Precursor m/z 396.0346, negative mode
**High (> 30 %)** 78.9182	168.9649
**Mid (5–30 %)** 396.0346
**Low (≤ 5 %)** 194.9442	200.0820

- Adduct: [M-H]-
- Which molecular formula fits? C19H16BrN3O2
- For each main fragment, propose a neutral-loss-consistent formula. 200.0820 C11H10N3O-, 168.9649 C7H6Br-, 78.9182 Br-
- Informative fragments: 78.9182 = bromide
- Enter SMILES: C(C(=O)Nc1ccc(-c2ccc(=O)n(C)n2)cc1)c1ccc(Br)cc1
- Which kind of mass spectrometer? Orbitrap ID-X
- Which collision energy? NCE 30%
